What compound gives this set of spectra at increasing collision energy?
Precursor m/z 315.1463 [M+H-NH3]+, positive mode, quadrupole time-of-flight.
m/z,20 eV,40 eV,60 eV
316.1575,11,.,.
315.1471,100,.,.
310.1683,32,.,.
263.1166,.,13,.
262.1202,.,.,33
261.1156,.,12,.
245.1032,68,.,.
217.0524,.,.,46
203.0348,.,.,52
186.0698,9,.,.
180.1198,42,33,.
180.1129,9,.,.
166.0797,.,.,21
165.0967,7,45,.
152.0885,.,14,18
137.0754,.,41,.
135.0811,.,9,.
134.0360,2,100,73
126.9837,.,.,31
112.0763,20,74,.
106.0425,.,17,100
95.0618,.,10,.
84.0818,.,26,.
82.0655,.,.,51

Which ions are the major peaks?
112.0763 C6H10NO+, 84.0818 C5H10N+, 82.0655 C5H8N+
What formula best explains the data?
C16H21N5O3
SMILES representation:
CC(C)C(=O)N1CCC(c2nc(-c3cc(C(N)=O)c[nH]3)no2)CC1
